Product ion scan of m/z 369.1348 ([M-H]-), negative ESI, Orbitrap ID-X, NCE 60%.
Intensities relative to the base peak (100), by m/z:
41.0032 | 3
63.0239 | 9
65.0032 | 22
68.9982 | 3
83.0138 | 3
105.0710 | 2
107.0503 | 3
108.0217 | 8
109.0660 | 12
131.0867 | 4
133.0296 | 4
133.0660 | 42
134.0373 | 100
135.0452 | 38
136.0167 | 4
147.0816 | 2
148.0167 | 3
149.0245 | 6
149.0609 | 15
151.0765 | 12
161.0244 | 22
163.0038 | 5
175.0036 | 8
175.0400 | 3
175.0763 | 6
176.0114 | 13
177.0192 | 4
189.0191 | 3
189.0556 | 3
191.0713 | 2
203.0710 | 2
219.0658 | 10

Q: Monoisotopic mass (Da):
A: 370.1416
Q: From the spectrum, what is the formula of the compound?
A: C21H22O6
Q: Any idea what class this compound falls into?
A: Flavans
Q: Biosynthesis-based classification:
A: Shikimates and Phenylpropanoids / Flavonoids
Q: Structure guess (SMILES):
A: c12c(cc(O)c(CC=C(C)C)c1O)OC(c1ccc(O)c(OC)c1)CC2=O
Q: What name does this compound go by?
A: 5,7-dihydroxy-2-(4-hydroxy-3-methoxyphenyl)-6-(3-methylbut-2-enyl)-2,3-dihydrochromen-4-one
